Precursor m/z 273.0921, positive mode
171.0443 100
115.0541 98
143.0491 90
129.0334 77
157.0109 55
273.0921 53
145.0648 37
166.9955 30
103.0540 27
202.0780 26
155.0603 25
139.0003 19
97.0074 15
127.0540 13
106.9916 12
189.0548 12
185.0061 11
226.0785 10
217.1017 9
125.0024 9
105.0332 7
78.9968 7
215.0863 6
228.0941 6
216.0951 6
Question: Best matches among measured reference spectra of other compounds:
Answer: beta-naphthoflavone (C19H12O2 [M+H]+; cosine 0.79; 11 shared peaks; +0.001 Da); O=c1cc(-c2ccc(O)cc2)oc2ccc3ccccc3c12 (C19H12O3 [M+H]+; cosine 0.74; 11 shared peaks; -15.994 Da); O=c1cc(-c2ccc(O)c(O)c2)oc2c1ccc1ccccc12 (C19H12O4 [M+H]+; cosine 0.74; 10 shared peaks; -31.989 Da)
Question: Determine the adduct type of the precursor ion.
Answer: [M+H]+
Question: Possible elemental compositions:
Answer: C8H15ClF2N4O2 (-1.2 ppm), C11H16F4OS (-3.6 ppm), C19H12O2 (+4.0 ppm); 20 CHNOPSFCl formulas within 5 ppm
Question: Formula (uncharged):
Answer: C19H12O2
Question: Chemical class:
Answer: Phenylpropanoids and polyketides > Flavonoids > Flavones
Question: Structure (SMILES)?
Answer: c12oc(-c3ccccc3)cc(=O)c1ccc1ccccc12
Question: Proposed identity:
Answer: alpha-Naphthoflavone
Question: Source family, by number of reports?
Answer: Asteraceae
Question: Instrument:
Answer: Orbitrap ID-X
Question: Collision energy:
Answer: NCE 60
